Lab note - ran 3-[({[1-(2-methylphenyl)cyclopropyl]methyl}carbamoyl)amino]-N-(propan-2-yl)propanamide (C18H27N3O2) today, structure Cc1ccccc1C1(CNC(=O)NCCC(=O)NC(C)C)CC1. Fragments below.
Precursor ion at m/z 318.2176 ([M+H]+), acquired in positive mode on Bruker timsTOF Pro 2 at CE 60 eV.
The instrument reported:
(115.055, 1000) <C9H7+>,(117.071, 903) <C9H9+>,(91.055, 569) <C7H7+>,(105.070, 445) <C8H9+>,(72.045, 224) <C3H6NO+>,(130.078, 189) <C10H10+>,(114.092, 177) <C6H12NO+>,(70.029, 140) <C3H4NO+>,(129.071, 140) <C10H9+>,(98.024, 95) <C4H4NO2+>,(128.063, 88) <C10H8+>,(145.102, 62) <C11H13+>,(102.092, 40) <C5H12NO+>,(77.038, 35) <C6H5+>,(79.054, 33) <C6H7+>,(103.055, 33) <C8H7+>,(143.086, 31) <C11H11+>,(134.071, 22) <C7H8N3+>
CCS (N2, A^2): 177.6
